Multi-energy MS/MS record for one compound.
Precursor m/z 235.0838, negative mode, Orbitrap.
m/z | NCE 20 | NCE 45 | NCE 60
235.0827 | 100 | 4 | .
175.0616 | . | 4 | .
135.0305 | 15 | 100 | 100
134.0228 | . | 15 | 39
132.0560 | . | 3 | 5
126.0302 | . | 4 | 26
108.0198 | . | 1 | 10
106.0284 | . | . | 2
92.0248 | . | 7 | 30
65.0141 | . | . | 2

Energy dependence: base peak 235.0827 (C10H11N4O3-) at low CE -> 135.0305 (C5H3N4O-) at high CE.
- Adduct: [M-H]-
- Can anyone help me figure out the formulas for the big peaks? 135.0305 C5H3N4O-, 134.0228 C5H2N4O-
- Which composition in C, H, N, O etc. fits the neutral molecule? C10H12N4O3
- Enter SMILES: c12[nH]cnc(=O)c1ncn2C1CCC(CO)O1
- Common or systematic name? didanosine
